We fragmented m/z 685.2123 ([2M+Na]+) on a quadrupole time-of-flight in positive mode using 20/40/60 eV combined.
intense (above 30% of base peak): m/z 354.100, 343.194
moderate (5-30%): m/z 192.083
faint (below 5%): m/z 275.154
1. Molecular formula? C15H17N5O2S
